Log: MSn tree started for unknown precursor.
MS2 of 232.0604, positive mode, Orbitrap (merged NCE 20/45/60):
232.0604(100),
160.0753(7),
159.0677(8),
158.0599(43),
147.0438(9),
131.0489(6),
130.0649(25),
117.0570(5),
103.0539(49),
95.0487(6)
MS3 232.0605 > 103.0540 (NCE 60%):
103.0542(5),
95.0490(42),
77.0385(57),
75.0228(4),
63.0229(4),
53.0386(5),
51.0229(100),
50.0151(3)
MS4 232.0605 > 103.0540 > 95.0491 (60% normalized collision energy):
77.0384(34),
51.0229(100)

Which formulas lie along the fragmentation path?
C12H10NO4+ -(C4H3NO4)-> C8H7+
The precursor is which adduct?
[M+H]+
Neutral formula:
C12H9NO4
Give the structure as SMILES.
C1Cc2cc(-c3cc(C(=O)O)no3)ccc2O1
